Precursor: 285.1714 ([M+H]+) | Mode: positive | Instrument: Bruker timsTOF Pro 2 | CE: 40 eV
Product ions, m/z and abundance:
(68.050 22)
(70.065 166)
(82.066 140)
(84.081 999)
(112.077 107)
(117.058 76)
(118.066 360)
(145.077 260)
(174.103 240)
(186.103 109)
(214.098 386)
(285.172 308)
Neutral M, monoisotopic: 284.1637
What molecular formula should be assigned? C16H20N4O
Substructures: amide; benzene ring
Proposed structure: Cc1cccc(-c2nc(C)nn2CC(=O)N(C)C2CC2)c1
